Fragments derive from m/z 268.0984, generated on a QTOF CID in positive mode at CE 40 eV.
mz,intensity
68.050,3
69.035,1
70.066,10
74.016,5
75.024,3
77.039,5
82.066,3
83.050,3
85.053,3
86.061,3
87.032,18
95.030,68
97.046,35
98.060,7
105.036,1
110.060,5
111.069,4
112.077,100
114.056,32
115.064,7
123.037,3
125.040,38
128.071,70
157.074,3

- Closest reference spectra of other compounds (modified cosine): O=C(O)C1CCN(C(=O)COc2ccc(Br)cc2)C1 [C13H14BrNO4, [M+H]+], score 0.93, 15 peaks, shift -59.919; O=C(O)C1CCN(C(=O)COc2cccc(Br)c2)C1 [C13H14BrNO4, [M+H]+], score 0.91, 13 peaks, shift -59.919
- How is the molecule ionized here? [M+H]+
- Which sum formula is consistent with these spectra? C13H14FNO4
- Formula, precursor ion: C13H15FNO4+
- Anything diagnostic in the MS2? 77.039 = phenyl, 70.066 = pyrrolinium (proline/pyrrolidine immonium)
- Please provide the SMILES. O=C(O)C1CCN(C(=O)COc2cccc(F)c2)C1
